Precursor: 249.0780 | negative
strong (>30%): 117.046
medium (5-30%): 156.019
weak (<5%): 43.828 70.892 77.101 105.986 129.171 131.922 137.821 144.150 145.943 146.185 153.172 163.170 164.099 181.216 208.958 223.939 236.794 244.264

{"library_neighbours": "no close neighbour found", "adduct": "[M-H]-", "formula": "C14H10N4O", "groups": "amide; benzene ring; pyridine", "smiles": "O=C(Nc1cnc2ccccc2n1)c1cccnc1", "instrument": "Bruker timsTOF Pro 2", "collision_energy": "60 eV", "ccs": "236.5"}
